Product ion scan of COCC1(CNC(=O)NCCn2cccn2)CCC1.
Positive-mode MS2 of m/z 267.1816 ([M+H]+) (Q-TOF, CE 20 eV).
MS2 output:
MZ	81.071	87.056	88.040	95.061	112.087	130.123	138.067	199.145	267.183
height	0.14	0.06	0.02	0.04	0.86	0.42	1.00	0.49	0.07
Collision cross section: 164.3
